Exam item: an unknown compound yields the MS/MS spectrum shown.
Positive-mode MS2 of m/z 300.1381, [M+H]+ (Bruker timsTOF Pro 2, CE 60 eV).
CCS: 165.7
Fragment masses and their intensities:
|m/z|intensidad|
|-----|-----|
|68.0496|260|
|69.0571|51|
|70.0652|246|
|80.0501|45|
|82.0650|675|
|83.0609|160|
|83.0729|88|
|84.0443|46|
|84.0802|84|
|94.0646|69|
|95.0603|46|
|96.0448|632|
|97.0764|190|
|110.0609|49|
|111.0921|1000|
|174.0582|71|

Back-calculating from [M+H]+, 300.1381 - 1.0073 yields a neutral mass of 299.1308 Da.
Accurate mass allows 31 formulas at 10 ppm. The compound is C13H21N3O3S (+1.5 ppm, 5 rings plus double bonds).
Fragment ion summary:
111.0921 C6H11N2+, loss of C7H11NO3S
97.0764 C5H9N2+, loss of C8H13NO3S
96.0448 C5H6NO+, loss of C8H16N2O2S
84.0802 C5H10N+, loss of C8H12N2O3S
83.0729 C5H9N+, loss of C8H13N2O3S
83.0609 C4H7N2+, loss of C9H15NO3S
82.0650 C5H8N+, loss of C8H14N2O3S
70.0652 C4H8N+, loss of C9H14N2O3S
68.0496 C4H6N+, loss of C9H16N2O3S
Bond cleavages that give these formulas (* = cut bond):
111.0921 *CN1CCCN(*)CC1
97.0764 *N1CCCN(*)CC1
96.0448 *Cc1cc(C)no1
So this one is 1-(cyclopropanesulfonyl)-4-[(3-methyl-1,2-oxazol-5-yl)methyl]-1,4-diazepane, C13H21N3O3S, with SMILES Cc1cc(CN2CCCN(S(=O)(=O)C3CC3)CC2)on1.
